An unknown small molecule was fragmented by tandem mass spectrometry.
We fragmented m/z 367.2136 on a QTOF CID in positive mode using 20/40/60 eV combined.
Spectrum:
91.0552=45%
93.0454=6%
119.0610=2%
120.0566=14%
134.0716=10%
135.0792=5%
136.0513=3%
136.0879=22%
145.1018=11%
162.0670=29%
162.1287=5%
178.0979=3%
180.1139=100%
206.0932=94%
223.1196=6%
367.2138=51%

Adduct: [M+H]+
Formula: C21H26N4O2
Smiles: N1(c2ncccc2NC(=O)NC(Cc2ccccc2)C2CC2)CCOCC1
